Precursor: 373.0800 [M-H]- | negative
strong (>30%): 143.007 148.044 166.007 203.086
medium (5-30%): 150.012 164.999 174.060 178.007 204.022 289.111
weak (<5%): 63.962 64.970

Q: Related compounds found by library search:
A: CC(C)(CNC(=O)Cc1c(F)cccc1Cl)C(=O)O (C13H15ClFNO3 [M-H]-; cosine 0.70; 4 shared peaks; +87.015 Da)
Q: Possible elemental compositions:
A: C16H20ClFN2O3S (+1.5 ppm), C15H22Cl2F2O4 (+2.6 ppm), C21H17ClF2O2 (-3.3 ppm), C17H18F3O4P (-5.9 ppm), C12H15F5N4O2S (+9.9 ppm); 158 CHNOPSFCl formulas within 10 ppm
Q: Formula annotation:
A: C16H20ClFN2O3S
Q: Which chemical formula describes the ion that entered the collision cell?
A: C16H19ClFN2O3S-
Q: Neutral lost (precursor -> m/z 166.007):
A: C8H14FNO2S
Q: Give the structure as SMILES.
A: O=C(Cc1c(F)cccc1Cl)N1CC(S(=O)(=O)NC2CCCC2)C1
Q: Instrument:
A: Bruker timsTOF Pro 2
Q: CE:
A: 40 eV
Q: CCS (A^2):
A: 189.4
